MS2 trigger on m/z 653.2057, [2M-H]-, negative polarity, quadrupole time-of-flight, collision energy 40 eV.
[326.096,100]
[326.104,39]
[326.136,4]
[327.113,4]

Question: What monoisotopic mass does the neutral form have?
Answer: 327.1053
Question: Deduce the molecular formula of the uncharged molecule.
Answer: C14H18FN3O3S
